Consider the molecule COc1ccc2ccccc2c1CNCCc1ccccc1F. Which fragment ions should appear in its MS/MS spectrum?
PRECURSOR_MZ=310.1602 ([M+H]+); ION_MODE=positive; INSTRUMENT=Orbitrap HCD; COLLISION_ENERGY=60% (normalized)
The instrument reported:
major [>30%] | 141.0697
moderate [5-30%] | 171.0806; 115.0541
minor [<5%] | 143.0854; 128.0619
